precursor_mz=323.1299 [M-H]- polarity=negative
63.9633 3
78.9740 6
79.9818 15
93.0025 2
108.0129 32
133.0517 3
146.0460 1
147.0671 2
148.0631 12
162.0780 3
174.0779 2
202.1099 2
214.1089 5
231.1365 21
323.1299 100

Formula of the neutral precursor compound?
C13H20N6O2S
Any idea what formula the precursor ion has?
C13H19N6O2S-
Which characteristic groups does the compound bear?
sulfonamide; piperidine; pyrazole; pyrimidine
Translate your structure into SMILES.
CCS(=O)(=O)NC1CCCN(c2ncnc3c2cnn3C)C1
MS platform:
Bruker timsTOF Pro 2
Collision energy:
stepped 20/40/60 eV
Collision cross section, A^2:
176.0
